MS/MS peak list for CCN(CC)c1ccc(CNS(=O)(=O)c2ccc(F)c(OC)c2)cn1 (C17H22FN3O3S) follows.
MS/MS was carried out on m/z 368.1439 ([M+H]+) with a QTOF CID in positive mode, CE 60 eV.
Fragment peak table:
mz 78.034 intensity 8 [C5H4N+]; mz 94.053 intensity 7; mz 95.061 intensity 23; mz 105.045 intensity 7 [C6H5N2+]; mz 106.053 intensity 15 [C6H6N2+]; mz 107.061 intensity 32 [C6H7N2+]; mz 120.056 intensity 10; mz 121.064 intensity 13; mz 121.076 intensity 16 [C7H9N2+]; mz 122.072 intensity 54; mz 122.084 intensity 20; mz 123.092 intensity 15 [C7H11N2+]; mz 134.072 intensity 30; mz 135.092 intensity 31 [C8H11N2+]; mz 148.090 intensity 10; mz 149.103 intensity 11; mz 150.103 intensity 100; mz 178.135 intensity 29
